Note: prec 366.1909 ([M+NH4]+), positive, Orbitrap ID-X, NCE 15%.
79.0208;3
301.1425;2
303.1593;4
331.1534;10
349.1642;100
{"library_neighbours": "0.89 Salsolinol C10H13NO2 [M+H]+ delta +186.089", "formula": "C19H24O6", "np_class": "Terpenoids / Triterpenoids / Quassinoids", "groups": "lactone; ketone; alcohol", "smiles": "CC1=CC(=O)C(O)C2(C)C1CC(=O)C1(C)C3C(=O)OC(C3C)C(O)C12", "name": "Eurycomalactone"}
